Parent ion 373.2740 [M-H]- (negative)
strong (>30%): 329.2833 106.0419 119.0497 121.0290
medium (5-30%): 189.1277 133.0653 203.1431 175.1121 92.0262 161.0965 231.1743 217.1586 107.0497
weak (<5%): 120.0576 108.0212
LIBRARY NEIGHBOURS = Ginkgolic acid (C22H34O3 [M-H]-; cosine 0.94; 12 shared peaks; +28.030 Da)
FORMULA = C24H38O3
CLASS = Benzene and substituted derivatives / Benzoic acids and derivatives
NP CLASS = Polyketides; Aromatic polyketides; Catechols with side chains
GROUPS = carboxylic acid; phenol; benzene ring; long alkyl chain
NAME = Ginkgolic acid C17:1
SMILES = CCCCCCC=CCCCCCCCCCc1cccc(O)c1C(=O)O
MAIN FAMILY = Ginkgoaceae
INSTRUMENT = Orbitrap ID-X
COLLISION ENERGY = NCE 60
